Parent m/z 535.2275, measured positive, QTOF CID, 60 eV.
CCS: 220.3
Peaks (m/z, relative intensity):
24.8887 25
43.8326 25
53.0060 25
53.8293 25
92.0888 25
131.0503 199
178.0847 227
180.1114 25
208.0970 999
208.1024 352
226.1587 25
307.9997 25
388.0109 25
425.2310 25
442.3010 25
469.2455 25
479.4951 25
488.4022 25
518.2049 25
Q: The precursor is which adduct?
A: [2M+H]+
Q: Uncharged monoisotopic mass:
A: 267.1107
Q: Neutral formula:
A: C13H17NO5
Q: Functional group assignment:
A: carboxylic acid; amide; methoxy; benzene ring
Q: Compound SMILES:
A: COCc1cc(NC(=O)C(C)OC)cc(C(=O)O)c1
Q: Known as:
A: 3-(methoxymethyl)-5-(2-methoxypropanamido)benzoic acid
